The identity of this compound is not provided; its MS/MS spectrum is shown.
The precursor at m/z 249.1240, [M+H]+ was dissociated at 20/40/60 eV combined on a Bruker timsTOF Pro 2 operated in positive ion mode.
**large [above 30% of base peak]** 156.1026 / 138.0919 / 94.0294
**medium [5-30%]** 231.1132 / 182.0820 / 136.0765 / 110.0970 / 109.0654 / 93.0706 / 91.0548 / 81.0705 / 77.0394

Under [M+H]+, neutral M equals 249.1240 - 1.0073 = 248.1167 Da.
Candidates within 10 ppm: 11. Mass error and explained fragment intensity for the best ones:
C10H17FN2O4 -2.1 ppm, 60%
C13H16N2O3 +2.5 ppm, 100%
C7H17N6O2P +6.7 ppm, 100%
Coverage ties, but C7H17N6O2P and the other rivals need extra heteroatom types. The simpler C13H16N2O3 is right (+2.5 ppm; RDBE 7).
Taking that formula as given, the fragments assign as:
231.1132 C13H15N2O2+, loss of water (H2O)
156.1026 C8H14NO2+, loss of C5H3NO
138.0919 C8H12NO+, loss of C5H5NO2
109.0654 C7H9O+, loss of C6H8N2O2
94.0294 C5H4NO+, loss of C8H13NO2
Fragment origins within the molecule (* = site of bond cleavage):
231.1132 *C(=O)C1CC12CCN(C(=O)c1ccc[nH]1)CC2
156.1026 *N1CCC2(CC1)CC2C(=O)O
94.0294 *C(=O)c1ccc[nH]1
Structure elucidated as O=C(O)C1CC12CCN(C(=O)c1ccc[nH]1)CC2; its formula is C13H16N2O3.
